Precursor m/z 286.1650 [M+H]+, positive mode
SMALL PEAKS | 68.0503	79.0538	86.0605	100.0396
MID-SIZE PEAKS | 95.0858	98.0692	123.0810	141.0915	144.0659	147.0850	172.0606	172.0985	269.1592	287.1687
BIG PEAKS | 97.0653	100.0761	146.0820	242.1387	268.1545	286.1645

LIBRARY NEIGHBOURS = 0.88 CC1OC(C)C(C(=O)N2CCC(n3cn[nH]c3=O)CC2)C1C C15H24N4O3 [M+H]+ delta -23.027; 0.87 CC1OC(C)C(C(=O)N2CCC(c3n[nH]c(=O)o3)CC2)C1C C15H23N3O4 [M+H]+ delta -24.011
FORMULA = C14H23NO5
FRAGMENTS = 268.1545 C14H22NO4+, 242.1387 C12H20NO4+, 146.0820 C6H12NO3+, 100.0761 C5H10NO+, 97.0653 C6H9O+
GROUPS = carboxylic acid; amide; methoxy; pyrrolidine
SMILES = COC1(C(=O)O)CCN(C(=O)C2C(C)OC(C)C2C)C1
INSTRUMENT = Bruker timsTOF Pro 2
COLLISION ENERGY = 20/40/60 eV combined
CCS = 163.2
